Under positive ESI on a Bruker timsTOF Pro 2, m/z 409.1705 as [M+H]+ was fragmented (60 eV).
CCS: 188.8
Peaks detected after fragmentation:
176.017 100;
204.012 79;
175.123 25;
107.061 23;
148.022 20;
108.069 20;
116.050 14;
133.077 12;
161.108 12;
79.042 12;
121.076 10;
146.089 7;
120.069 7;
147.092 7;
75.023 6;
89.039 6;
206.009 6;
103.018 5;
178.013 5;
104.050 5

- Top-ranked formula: C22H24N4O2S
- Can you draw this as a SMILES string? CN(CC1CCN(c2ccncc2)CC1)C(=O)c1cccc(Oc2nccs2)c1
